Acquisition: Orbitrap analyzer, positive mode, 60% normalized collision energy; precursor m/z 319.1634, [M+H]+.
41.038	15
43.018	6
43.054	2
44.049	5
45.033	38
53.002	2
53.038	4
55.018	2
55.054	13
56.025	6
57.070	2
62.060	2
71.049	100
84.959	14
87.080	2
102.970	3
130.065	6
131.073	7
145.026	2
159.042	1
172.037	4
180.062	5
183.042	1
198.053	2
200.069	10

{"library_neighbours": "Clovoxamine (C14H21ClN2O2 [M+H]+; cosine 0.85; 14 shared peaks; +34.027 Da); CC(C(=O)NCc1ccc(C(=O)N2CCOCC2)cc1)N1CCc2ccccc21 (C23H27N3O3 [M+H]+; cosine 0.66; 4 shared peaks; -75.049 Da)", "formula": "C15H21F3N2O2", "rdbe": "5", "smiles": "C(F)(F)(F)c1ccc(C(CCCCOC)=NOCCN)cc1", "name": "fluvoxamine"}
